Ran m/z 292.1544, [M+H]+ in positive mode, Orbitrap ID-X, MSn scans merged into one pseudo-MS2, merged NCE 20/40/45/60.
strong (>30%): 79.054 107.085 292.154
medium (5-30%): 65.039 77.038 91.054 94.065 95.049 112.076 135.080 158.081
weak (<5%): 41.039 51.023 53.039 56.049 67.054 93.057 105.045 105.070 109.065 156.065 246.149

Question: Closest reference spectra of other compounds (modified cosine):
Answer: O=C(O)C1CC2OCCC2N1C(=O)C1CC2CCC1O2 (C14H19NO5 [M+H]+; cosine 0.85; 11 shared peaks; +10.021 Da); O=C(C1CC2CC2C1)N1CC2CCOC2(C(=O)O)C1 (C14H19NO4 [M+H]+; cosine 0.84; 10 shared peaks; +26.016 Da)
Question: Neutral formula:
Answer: C16H21NO4
Question: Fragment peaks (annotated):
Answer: 158.081 C7H12NO3+, 135.080 C9H11O+, 112.076 C6H10NO+, 107.085 C8H11+, 95.049 C6H7O+, 94.065 C6H8N+, 91.054 C7H7+, 79.054 C6H7+
Question: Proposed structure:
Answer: O=C(O)C1CC2OCCC2N1C(=O)C1CC2C=CC1CC2
